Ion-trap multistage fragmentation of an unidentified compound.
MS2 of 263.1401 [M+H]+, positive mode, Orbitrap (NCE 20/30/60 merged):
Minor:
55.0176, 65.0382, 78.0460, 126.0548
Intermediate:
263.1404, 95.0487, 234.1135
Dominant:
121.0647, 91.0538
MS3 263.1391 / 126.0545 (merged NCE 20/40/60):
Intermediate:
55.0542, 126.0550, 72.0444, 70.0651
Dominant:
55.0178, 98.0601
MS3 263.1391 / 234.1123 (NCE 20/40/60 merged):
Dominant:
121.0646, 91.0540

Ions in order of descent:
C14H19N2O3+, minus C8H11NO gives C6H8NO2+
C14H19N2O3+, minus CH3N gives C13H16NO3+
{"formula": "C14H18N2O3", "smiles": "O=C(NCc1cccc(OC)c1)C1CCC(=O)NC1"}
